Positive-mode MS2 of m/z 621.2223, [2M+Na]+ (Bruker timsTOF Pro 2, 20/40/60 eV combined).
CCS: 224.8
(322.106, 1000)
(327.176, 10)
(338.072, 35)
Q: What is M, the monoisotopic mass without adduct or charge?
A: 299.1158
Q: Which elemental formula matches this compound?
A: C17H17NO4
Q: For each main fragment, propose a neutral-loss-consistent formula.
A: 322.106 C17H17NNaO4+
